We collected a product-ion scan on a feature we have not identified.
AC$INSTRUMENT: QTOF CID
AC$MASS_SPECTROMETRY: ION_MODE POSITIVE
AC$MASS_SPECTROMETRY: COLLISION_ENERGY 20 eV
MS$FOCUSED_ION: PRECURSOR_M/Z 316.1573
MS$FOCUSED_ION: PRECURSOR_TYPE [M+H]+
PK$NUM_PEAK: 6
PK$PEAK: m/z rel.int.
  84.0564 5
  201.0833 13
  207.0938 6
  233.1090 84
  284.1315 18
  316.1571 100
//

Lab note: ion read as [M+H]+, so M = 316.1573 - 1.0073 = 315.1500 Da.
33 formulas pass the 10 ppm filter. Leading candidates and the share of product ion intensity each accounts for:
C15H25NO4S -1.3 ppm, 100%
C16H18FN5O +1.5 ppm, 100%
C11H21N7O2S +7.2 ppm, 100%
Fragment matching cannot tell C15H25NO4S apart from C16H18FN5O; the correct formula is C16H18FN5O (+1.5 ppm, RDBE 10).
Consistent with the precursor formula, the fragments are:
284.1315 C15H15FN5+, loss of methanol (CH4O)
233.1090 C13H14FN2O+, loss of C3H5N3
207.0938 C11H12FN2O+, loss of C5H7N3
201.0833 C12H10FN2+, loss of C4H9N3O
84.0564 C3H6N3+, loss of C13H13FN2O
Each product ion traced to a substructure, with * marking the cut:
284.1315 *C1CC(c2nc(C)n[nH]2)N(Cc2ccc(C#N)c(F)c2)C1
233.1090 *C1CC(OC)CN1Cc1ccc(C#N)c(F)c1
207.0938 *C(CN(*)Cc1ccc(C#N)c(F)c1)OC
201.0833 *C1CC(*)N(Cc2ccc(C#N)c(F)c2)C1
Best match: COC1CC(c2nc(C)n[nH]2)N(Cc2ccc(C#N)c(F)c2)C1 [C16H18FN5O]
